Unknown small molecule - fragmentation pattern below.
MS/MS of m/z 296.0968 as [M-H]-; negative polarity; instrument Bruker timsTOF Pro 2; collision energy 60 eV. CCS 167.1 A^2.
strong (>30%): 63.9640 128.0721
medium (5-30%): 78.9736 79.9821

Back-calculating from [M-H]-, 296.0968 + 1.0073 yields a neutral mass of 297.1041 Da.
Elemental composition C14H19NO4S (+2.0 ppm, RDBE 6), picked from 30 formulas within 10 ppm.
Sub-formulas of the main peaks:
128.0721 C6H10NO2-, loss of C8H8O2S
79.9821 H2NO2S-, loss of C14H16O2
78.9736 HNO2S-, loss of C14H17O2
63.9640 O2S-, loss of C14H18NO2
What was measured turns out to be O=S(=O)(Cc1ccccc1C)NC1(C(=O)O)CCCC1, i.e. C14H19NO4S.
